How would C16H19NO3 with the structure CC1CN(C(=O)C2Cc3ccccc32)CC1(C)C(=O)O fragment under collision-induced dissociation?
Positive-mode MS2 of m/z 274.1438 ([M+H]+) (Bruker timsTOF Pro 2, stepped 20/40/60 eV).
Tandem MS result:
m/z 246.150, abundance 100, label C15H20NO2+; m/z 228.139, abundance 49, label C15H18NO+; m/z 105.071, abundance 40, label C8H9+; m/z 274.144, abundance 38, label C16H20NO3+; m/z 160.076, abundance 30, label C10H10NO+; m/z 256.134, abundance 22, label C16H18NO2+; m/z 103.055, abundance 15, label C8H7+; m/z 132.081, abundance 10, label C9H10N+; m/z 77.039, abundance 9, label C6H5+; m/z 117.058, abundance 8, label C8H7N+; m/z 142.087, abundance 8, label C7H12NO2+; m/z 79.055, abundance 6, label C6H7+
